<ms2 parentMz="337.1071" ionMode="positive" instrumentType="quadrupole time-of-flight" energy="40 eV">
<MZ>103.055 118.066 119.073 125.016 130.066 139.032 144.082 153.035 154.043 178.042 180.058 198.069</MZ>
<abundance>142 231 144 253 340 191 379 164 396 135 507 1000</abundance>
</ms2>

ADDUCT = [M+H]+
FORMULA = C15H17ClN4O3
SMILES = Cc1nonc1CNC(=O)N1CCOC(c2ccccc2Cl)C1
